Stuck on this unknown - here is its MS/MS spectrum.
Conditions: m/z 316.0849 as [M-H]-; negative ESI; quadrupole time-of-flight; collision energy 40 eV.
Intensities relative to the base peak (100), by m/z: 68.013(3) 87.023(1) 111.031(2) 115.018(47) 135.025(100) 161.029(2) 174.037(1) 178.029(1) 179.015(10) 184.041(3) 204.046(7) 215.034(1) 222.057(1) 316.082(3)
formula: C14H12FN5O3
smiles: O=C(c1ccc(F)c2occc12)N1CCOCC1c1nnn[nH]1
